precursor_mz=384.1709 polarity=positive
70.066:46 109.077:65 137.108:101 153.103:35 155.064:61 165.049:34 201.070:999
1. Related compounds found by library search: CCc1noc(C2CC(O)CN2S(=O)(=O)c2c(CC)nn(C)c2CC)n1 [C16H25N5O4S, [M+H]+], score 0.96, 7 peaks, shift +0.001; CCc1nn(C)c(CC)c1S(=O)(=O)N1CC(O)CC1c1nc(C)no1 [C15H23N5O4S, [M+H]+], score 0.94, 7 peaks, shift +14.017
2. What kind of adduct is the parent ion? [M+H]+
3. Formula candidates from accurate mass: C17H31Cl2NO4 (+1.6 ppm), C16H25N5O4S (+2.3 ppm), C11H23ClF5N7 (+3.3 ppm), C11H23F2N9O2S (-7.1 ppm); 83 CHNOPSFCl formulas within 10 ppm
4. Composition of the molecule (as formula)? C16H25N5O4S
5. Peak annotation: 155.064 C7H11N2S+, 153.103 C8H13N2O+, 137.108 C8H13N2+, 109.077 C6H9N2+, 70.066 C4H8N+
6. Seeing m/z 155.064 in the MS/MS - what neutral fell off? C9H15N3O4
7. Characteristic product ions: 70.066 = pyrrolinium (proline/pyrrolidine immonium)
8. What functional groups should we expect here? methoxy, sulfonamide, pyrrolidine, pyrazole
9. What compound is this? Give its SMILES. CCc1nn(C)c(CC)c1S(=O)(=O)N1CC(OC)CC1c1nc(C)no1
10. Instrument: Bruker timsTOF Pro 2
11. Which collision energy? 40 eV
12. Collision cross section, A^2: 180.4
